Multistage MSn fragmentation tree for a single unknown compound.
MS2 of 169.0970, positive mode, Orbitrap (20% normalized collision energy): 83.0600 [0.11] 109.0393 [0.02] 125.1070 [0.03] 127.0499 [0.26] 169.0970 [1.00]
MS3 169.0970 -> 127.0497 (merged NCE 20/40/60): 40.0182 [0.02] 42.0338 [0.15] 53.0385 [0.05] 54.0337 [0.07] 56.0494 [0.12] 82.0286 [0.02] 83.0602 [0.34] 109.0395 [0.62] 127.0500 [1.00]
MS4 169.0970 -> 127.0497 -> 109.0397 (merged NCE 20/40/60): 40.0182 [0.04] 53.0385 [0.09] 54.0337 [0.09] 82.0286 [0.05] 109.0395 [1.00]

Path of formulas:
C8H13N2O2+ -(C3H6)-> C5H7N2O2+ -(H2O)-> C5H5N2O+
Question: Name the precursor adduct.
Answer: [M+H]+
Question: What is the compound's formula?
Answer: C8H12N2O2
Question: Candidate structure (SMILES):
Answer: Cc1[nH]nc(C(C)C)c1C(=O)O
